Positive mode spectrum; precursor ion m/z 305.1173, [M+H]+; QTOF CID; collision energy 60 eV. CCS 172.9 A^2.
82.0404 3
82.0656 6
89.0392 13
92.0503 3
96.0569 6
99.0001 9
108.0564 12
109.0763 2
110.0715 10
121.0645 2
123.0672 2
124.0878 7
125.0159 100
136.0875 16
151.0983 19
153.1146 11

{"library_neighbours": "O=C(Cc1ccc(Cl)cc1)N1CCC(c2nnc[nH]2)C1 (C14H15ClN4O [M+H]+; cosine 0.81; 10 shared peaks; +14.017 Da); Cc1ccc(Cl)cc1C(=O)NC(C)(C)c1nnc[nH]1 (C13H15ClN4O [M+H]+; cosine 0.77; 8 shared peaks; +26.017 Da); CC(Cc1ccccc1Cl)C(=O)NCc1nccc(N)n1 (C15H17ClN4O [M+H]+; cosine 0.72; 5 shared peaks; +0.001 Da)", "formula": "C15H17ClN4O", "fragments": "151.0983 C7H11N4+; 136.0875 C7H10N3+; 125.0159 C7H6Cl+", "diagnostic_ions": "125.0159 = chlorobenzyl", "smiles": "O=C(Cc1ccc(Cl)cc1)N1CCC(c2nnc[nH]2)CC1"}
